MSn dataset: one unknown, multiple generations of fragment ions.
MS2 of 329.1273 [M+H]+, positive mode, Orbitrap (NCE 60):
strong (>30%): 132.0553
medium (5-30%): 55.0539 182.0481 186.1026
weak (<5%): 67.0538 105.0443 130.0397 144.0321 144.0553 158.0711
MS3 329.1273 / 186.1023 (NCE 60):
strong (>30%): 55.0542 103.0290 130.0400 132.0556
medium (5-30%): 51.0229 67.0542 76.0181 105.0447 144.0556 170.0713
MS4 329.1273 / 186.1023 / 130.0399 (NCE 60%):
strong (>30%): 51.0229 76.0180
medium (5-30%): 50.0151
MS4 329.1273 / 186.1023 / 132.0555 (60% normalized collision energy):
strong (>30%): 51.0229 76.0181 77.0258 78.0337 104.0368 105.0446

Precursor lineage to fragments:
C16H18ClN6+, minus C5H6ClN3 gives C11H12N3+, minus C4H8 gives C7H4N3+
C16H18ClN6+, minus C5H6ClN3 gives C11H12N3+, minus C4H6 gives C7H6N3+
Formula	C16H17ClN6
Smiles	N#Cc1cc(N2CCC(N(C)c3ncc(Cl)cn3)CC2)ccn1
